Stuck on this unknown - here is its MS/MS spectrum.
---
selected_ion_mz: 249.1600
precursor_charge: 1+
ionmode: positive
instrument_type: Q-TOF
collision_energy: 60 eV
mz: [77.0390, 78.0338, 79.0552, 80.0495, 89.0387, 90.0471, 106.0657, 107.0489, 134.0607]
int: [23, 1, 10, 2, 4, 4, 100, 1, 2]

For [M+H]+ the neutral molecule weighs 249.1600 - 1.0073 = 248.1527.
7 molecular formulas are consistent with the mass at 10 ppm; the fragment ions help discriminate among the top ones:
C14H20N2O2 +1.0 ppm, 100%
C7H20N8S -1.8 ppm, 9%
C11H21FN2O3 -3.6 ppm, 79%
C7H17FN8O +7.2 ppm, 80%
Fragments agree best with C14H20N2O2, which has 6 rings plus double bonds and a +1.0 ppm error.
Taking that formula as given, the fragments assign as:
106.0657 C7H8N+, loss of C7H13NO2
90.0471 C7H6+, loss of C7H15N2O2
89.0387 C7H5+, loss of C7H16N2O2
79.0552 C6H7+, loss of C8H14N2O2
77.0390 C6H5+, loss of C8H16N2O2; phenyl
Assigned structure CC1(C)CC(NCc2ccc(C(N)=O)cc2)CO1; molecular formula C14H20N2O2.
